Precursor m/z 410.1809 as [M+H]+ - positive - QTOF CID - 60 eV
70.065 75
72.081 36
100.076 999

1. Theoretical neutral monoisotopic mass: 409.1726
2. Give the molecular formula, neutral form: C19H22F3N5O2
3. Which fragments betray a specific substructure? 100.076 = methylene-morpholinium
4. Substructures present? amide; tertiary amine; benzene ring; piperazine; morpholine; pyrimidine; trifluoromethyl
5. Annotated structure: O=C(CN1CCOCC1)N1CCN(c2nc(C(F)(F)F)nc3ccccc23)CC1
